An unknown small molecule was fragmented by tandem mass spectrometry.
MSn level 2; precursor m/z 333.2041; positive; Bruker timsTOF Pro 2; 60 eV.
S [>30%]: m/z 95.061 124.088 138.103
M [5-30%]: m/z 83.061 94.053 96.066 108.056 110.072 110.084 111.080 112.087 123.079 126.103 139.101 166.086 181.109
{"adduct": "[M+H]+", "formula": "C16H24N6O2", "smiles": "CN(C)c1ncc(CNC(=O)C2CCCOC2c2cn[nH]c2)n1C"}
